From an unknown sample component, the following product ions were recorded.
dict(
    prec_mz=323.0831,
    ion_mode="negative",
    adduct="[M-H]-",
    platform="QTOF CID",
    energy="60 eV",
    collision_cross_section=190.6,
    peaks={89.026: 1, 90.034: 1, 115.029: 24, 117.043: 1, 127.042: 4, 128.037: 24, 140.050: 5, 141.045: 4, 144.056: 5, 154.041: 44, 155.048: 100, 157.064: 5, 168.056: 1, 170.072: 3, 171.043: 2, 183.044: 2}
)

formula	C13H16N4O4S
smiles	CN(C)S(=O)(=O)Nc1ccc(-c2nn(C)cc2C(=O)O)cc1
name	3-{4-[(dimethylsulfamoyl)amino]phenyl}-1-methyl-1H-pyrazole-4-carboxylic acid
